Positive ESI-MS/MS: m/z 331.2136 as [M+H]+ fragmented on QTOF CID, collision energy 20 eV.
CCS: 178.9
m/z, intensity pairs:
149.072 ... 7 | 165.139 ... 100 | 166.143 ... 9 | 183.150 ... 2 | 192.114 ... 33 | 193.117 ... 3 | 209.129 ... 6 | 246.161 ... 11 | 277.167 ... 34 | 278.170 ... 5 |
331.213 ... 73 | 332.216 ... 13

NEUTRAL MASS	330.2056
PRECURSOR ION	C18H27N4O2+
FRAGMENTS	277.167 C14H21N4O2+; 246.161 C14H20N3O+; 209.129 C11H17N2O2+; 192.114 C10H14N3O+; 165.139 C10H17N2+; 149.072 C8H9N2O+
FORMULA	C18H26N4O2
RDBE	8
GROUPS	amide; lactam; piperidine; pyrazole
SMILES	O=C1CCCN1CC1CCCCN1C(=O)c1ccnn1C1CCC1
